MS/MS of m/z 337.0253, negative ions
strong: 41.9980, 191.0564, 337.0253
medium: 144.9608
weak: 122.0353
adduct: [M-H]-
candidate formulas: C8H13ClF2N2O8 (-0.8 ppm), C9H11FN4O7S (-2.0 ppm), C14H12Cl2N4O2 (-3.4 ppm), C12H11Cl2F3N4 (+3.8 ppm), C20H9ClF2O (+4.7 ppm); 67 CHNOPSFCl formulas within 5 ppm
formula: C14H12Cl2N4O2
fragments: 191.0564 C8H7N4O2-; 144.9608 C6H3Cl2-; 122.0353 C5H4N3O-; 41.9980 CNO-
diagnostic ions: 41.9980 = cyanate
smiles: c1c(Cl)ccc(C(=O)NCCNC(=O)c2cnccn2)c1Cl
instrument: Orbitrap ID-X
collision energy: 20% (normalized)
